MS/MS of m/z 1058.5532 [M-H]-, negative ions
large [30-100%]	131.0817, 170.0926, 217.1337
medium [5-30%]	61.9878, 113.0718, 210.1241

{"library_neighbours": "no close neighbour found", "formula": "C50H73N15O11", "precursor_ion": "C50H72N15O11-", "class": "Carboxylic acids and derivatives", "np_class": "Amino acids and Peptides > Oligopeptides", "smiles": "NC(N)=NCCCC(N)C(=O)N1CCCC1C(=O)N1CCCC1C(=O)NCC(=O)NC(Cc1ccccc1)C(=O)NC(CO)C(=O)N1CCCC1C(=O)NC(Cc1ccccc1)C(=O)NC(CCCN=C(N)N)C(=O)O", "name": "Bradykinin", "reported_from": "Rana temporaria, Rana arvalis", "instrument": "Orbitrap ID-X", "collision_energy": "stepped or merged NCE 20/30/60"}
